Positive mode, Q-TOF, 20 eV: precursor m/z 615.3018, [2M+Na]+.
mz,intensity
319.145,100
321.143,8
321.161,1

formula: C15H24N2O2S
